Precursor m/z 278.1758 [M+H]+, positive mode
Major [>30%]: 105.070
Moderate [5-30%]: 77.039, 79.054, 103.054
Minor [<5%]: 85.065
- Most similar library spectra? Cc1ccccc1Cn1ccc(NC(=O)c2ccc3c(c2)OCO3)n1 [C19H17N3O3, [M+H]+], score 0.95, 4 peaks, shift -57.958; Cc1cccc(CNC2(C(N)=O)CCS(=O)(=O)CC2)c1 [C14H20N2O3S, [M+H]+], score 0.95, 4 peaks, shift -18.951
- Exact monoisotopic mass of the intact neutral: 277.1678
- Formula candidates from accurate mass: C13H24FNO4 (-1.5 ppm), C16H23NO3 (+2.6 ppm), C14H20FN5 (-6.3 ppm), C9H20FN7O2 (+8.2 ppm); 9 CHNOPSFCl formulas within 10 ppm
- Which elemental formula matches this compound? C16H23NO3
- Precursor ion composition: C16H24NO3+
- What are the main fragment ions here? 105.070 C8H9+, 79.054 C6H7+, 77.039 C6H5+
- Can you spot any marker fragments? 77.039 = phenyl
- Candidate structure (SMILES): Cc1ccccc1CNC(=O)C(C)OCC1CCCO1
- Which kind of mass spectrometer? Bruker timsTOF Pro 2
- Which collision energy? 40 eV
- CCS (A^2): 168.1
